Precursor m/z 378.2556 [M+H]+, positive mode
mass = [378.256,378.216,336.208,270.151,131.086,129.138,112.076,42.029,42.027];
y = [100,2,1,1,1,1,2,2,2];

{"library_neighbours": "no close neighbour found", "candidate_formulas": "C21H32FN3O2 (+1.2 ppm), C18H33F2N3O3 (-1.8 ppm), C24H31N3O (+4.3 ppm); 13 CHNOPSFCl formulas within 5 ppm", "formula": "C21H32FN3O2", "precursor_ion": "C21H33FN3O2+", "groups": "amide; tertiary amine; benzene ring; piperidine; piperazine; aryl fluoride", "smiles": "C1CN(C(=O)C(C)Oc2cccc(F)c2)CCC1N1CCN(C(C)C)CC1", "instrument": "Orbitrap ID-X", "collision_energy": "NCE 20"}
